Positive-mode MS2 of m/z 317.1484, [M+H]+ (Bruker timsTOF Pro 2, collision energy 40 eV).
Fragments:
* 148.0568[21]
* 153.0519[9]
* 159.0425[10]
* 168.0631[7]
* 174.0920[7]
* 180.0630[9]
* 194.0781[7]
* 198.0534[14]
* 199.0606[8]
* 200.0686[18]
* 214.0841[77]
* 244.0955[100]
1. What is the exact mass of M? 316.1399
2. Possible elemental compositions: C12H20F4N2O3 (+0.4 ppm), C15H19F3N2O2 (+4.0 ppm), C12H26ClFN2O2S (+7.5 ppm), C8H16F4N8O (+8.9 ppm); 44 CHNOPSFCl formulas within 10 ppm
3. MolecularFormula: C15H19F3N2O2
4. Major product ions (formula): 244.0955 C12H13F3NO+, 214.0841 C11H11F3N+, 200.0686 C10H9F3N+, 198.0534 C10H7F3N+, 159.0425 C8H6F3+
5. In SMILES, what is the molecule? CCNC(=O)CN1CCOC(c2ccccc2C(F)(F)F)C1
6. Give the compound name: N-ethyl-2-{2-[2-(trifluoromethyl)phenyl]morpholin-4-yl}acetamide
